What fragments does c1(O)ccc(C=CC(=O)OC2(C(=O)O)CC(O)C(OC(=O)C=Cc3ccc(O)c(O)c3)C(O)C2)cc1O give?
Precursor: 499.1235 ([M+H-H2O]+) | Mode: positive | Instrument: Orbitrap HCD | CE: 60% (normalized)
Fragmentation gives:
tall: 163.039 [C9H7O3+]; 135.044 [C8H7O2+]
medium: 145.028 [C9H5O2+]; 89.038 [C7H5+]; 81.069; 117.033 [C8H5O+]
